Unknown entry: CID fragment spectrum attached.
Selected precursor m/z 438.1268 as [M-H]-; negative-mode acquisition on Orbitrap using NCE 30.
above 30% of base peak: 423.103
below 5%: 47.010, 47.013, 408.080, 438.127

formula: C26H21N3O2S
smiles: COc1ccc2cc(-c3nc(-c4ccc([S+](C)[O-])cc4)[nH]c3-c3ccncc3)ccc2c1
